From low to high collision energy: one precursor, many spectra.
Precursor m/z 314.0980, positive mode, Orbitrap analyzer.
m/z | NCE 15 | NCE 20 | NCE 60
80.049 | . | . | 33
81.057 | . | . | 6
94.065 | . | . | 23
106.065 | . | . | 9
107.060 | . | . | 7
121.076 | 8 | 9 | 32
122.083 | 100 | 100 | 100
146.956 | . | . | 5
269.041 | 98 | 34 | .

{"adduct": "[M+H]+", "fragments": "269.041 C11H13N2O2S2+, 122.083 C7H10N2+, 121.076 C7H9N2+, 94.065 C6H8N+, 80.049 C5H6N+", "formula": "C13H19N3O2S2", "smiles": "CN(C)C(CNS(=O)(=O)c1cccs1)c1cccn1C"}
